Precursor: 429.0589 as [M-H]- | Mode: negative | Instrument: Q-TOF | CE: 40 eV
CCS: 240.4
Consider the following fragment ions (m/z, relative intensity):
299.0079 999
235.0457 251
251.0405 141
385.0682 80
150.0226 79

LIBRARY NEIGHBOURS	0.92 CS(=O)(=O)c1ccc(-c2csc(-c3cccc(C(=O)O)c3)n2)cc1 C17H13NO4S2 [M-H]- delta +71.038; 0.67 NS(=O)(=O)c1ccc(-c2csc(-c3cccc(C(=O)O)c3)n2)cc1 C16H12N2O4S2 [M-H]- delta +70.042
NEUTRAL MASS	430.0657
CANDIDATE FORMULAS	C16H21ClF2O7S (-0.7 ppm), C20H18N2O5S2 (+1.1 ppm), C24H16ClN2O2P (+5.5 ppm), C19H21F2O3PS2 (+5.6 ppm); 326 CHNOPSFCl formulas within 10 ppm
FORMULA	C20H18N2O5S2
FRAGMENTS	385.0682 C19H17N2O3S2-; 150.0226 C4H8NO3S-
SMILES	c1(-c2nc(-c3ccc(S(=O)(=O)N4CCOCC4)cc3)cs2)cccc(C(=O)O)c1
NAME	3-{4-[4-(morpholine-4-sulfonyl)phenyl]-1,3-thiazol-2-yl}benzoic acid
